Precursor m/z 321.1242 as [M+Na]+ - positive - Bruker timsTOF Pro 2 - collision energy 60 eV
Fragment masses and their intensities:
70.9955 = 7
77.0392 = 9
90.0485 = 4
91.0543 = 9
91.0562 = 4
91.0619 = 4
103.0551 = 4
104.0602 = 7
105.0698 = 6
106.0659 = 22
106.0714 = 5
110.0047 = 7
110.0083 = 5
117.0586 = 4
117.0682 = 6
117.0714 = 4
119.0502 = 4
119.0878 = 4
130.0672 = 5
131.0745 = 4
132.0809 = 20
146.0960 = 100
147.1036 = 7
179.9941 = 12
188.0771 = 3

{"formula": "C14H22N2O3S", "smiles": "CCC(Nc1ccc(CS(=O)(=O)C(C)C)cc1)C(N)=O"}
